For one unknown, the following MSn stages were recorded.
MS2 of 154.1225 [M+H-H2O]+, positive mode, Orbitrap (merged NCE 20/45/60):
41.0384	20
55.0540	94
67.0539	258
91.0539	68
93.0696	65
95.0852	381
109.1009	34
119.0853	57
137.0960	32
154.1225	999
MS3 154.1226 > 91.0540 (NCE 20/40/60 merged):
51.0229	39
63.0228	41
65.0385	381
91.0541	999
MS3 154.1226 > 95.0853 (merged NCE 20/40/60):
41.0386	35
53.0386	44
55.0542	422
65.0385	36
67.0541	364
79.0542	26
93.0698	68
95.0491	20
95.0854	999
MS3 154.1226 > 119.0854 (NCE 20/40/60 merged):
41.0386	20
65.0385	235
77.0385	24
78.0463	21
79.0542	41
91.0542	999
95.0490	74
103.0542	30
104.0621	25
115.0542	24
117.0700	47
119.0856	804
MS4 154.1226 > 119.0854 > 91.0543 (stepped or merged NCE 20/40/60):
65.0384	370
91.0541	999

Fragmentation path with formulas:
C9H16NO+ -(C2H9NO)-> C7H7+
C9H16NO+ -(C2H5NO)-> C7H11+
C9H16NO+ -(H5NO)-> C9H11+ -(C2H4)-> C7H7+
Question: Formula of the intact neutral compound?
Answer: C9H17NO2
Question: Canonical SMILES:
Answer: NC1CCCCC1CCC(=O)O
